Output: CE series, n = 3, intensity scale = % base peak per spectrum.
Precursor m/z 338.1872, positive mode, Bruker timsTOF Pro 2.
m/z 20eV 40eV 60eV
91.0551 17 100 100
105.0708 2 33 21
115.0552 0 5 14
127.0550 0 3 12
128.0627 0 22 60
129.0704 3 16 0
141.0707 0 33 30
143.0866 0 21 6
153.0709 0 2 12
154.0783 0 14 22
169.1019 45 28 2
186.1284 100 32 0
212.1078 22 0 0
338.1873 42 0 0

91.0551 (C7H7+) becomes the base peak at high energy, while 186.1284 (C13H16N+) holds that role at low energy.
PRECURSOR_TYPE: [M+H]+. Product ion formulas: 212.1078 C14H14NO+; 186.1284 C13H16N+; 169.1019 C13H13+; 154.0783 C12H10+; 153.0709 C12H9+; 143.0866 C11H11+; 141.0707 C11H9+; 129.0704 C10H9+. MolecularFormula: C20H23N3O2. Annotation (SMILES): CCc1onc(C)c1NC(=O)N1C2C=C(c3ccccc3)CC1CC2.
